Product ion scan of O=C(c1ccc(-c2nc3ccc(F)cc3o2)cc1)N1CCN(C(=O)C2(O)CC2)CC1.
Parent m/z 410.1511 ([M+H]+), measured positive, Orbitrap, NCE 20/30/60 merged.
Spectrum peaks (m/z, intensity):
184.056	7	C12H7FN+
212.051	63	C13H7FNO+
240.046	100	C14H7FNO2+
324.067	7
410.151	3	C22H21FN3O4+
